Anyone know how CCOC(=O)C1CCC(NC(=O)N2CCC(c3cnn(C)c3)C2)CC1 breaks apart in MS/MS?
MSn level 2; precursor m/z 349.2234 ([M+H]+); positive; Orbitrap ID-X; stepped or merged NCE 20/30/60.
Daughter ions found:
(81.0696 71) "C6H9+"
(94.0647 22) "C6H8N+"
(95.0601 22) "C5H7N2+"
(108.0804 9) "C7H10N+"
(123.0914 50) "C7H11N2+"
(133.0757 13) "C8H9N2+"
(135.0914 75) "C8H11N2+"
(152.1180 99) "C8H14N3+"
(178.0974 100) "C9H12N3O+"
(195.1238 16) "C9H15N4O+"
(275.1871 12) "C15H23N4O+"
(349.2233 41) "C18H29N4O3+"
